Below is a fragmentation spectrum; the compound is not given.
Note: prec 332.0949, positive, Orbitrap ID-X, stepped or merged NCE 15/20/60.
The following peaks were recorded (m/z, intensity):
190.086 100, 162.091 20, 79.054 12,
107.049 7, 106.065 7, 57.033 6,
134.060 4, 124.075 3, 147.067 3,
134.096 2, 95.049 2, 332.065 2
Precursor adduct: [M+H]+
Mass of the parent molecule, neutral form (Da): 331.0878
Write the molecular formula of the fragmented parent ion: C17H18NO4S+
Formula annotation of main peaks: 190.086 C11H12NO2+; 162.091 C10H12NO+; 107.049 C7H7O+
m/z 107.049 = C7H7O+
Which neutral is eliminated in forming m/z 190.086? C6H6O2S
Deduce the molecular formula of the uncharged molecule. C17H17NO4S
Compute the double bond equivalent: 10
What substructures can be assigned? ester; amide; ketone; benzene ring; thiophene
Suggested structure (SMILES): CCC(=O)Nc1cc(C(=O)OCC(=O)c2cccs2)ccc1C
